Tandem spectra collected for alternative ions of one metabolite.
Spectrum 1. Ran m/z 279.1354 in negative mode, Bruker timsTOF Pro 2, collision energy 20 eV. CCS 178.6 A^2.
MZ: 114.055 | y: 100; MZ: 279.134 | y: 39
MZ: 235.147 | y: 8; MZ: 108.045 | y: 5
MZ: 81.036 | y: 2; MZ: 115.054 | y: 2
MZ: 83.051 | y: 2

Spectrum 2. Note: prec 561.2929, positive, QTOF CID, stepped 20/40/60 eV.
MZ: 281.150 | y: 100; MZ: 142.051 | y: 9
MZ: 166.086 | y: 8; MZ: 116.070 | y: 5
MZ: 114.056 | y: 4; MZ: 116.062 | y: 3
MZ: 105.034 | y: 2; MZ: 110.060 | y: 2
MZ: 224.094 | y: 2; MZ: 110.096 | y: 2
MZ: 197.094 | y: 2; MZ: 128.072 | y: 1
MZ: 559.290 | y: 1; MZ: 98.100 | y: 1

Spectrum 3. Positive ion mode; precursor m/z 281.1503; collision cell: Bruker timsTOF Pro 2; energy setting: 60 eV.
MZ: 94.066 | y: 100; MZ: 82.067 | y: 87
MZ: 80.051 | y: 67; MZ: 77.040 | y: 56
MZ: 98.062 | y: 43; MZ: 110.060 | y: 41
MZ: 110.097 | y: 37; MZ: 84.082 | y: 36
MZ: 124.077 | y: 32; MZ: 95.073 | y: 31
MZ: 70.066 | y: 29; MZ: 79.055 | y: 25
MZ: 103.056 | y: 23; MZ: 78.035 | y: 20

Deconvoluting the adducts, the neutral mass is 280.1427 from 279.1354 as [M-H]-, 280.1428 from 561.2929 as [2M+H]+, 280.1430 from 281.1503 as [M+H]+.
{"formula": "C14H20N2O4", "fragments": "from the [M-H]- precursor, 114.055 C5H8NO2-, 108.045 C6H6NO-", "smiles": "CCc1noc(CC)c1CC(=O)N1CCC(C(=O)O)C1"}
